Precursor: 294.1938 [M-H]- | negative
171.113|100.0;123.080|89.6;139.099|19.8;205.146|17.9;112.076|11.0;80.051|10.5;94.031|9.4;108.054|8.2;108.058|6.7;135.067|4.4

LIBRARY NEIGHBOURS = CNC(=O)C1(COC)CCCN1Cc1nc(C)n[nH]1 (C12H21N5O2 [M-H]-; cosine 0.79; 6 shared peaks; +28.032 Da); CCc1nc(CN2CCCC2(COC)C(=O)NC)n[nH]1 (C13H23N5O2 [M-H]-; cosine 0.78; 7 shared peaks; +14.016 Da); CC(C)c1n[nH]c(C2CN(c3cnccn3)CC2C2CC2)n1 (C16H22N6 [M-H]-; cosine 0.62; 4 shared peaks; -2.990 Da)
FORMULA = C14H25N5O2
PRECURSOR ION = C14H24N5O2-
FRAGMENTS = 205.146 C11H17N4-; 171.113 C8H15N2O2-; 139.099 C6H11N4-; 135.067 C6H7N4-; 112.076 C6H10NO-; 108.058 C5H6N3-; 94.031 C5H4NO-; 80.051 C5H6N-
RDBE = 5
SMILES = CNC(=O)C1(COC)CCCN1Cc1n[nH]c(C(C)C)n1
NAME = 2-(methoxymethyl)-N-methyl-1-{[5-(propan-2-yl)-1H-1,2,4-triazol-3-yl]methyl}pyrrolidine-2-carboxamide
INSTRUMENT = Bruker timsTOF Pro 2
COLLISION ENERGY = 40 eV
CCS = 173.3
